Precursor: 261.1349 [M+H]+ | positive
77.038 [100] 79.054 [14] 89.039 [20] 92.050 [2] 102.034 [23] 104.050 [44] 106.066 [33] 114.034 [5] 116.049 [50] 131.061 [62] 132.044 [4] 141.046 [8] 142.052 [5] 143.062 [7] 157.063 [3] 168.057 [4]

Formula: C13H16N4O2
Precursor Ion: C13H17N4O2+
Groups: alcohol; urea; benzene ring; pyrazole
Name: 3-(3-hydroxypropyl)-1-(1-phenyl-1H-pyrazol-4-yl)urea
Smiles: O=C(NCCCO)Nc1cnn(-c2ccccc2)c1
Instrument: Bruker timsTOF Pro 2
Collision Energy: 60 eV
Ccs: 165.0
